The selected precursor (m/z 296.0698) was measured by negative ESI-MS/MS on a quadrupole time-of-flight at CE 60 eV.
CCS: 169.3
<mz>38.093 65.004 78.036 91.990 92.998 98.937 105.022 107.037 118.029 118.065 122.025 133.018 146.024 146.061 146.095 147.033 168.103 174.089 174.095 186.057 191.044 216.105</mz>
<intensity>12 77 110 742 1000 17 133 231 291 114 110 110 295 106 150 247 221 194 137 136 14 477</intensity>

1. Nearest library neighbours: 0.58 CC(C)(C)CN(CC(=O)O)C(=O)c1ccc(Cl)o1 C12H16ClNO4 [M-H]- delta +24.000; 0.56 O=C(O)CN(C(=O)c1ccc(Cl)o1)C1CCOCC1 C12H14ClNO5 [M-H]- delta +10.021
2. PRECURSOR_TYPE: [M-H]-
3. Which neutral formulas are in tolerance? C14H16ClNO4 (+1.0 ppm), C15H17ClFNS (+5.6 ppm), C7H12F5N3O4 (+7.7 ppm); 45 CHNOPSFCl formulas within 10 ppm
4. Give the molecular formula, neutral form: C14H16ClNO4
5. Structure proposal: O=C(O)C1CC2CCCCC2N1C(=O)c1ccc(Cl)o1
6. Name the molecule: 1-(5-chlorofuran-2-carbonyl)-octahydro-1H-indole-2-carboxylic acid
